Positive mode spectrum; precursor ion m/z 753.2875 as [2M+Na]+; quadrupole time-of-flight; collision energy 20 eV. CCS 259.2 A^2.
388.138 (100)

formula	C19H19N5O3
